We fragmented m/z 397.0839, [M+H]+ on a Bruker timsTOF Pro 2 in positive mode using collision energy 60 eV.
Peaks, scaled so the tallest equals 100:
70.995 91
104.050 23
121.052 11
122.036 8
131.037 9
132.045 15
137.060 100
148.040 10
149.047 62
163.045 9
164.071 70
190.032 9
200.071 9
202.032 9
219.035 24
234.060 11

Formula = C18H15F3N2O3S
Smiles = COc1cccc(-c2nc(Cn3cc(C(F)(F)F)ccc3=O)cs2)c1OC
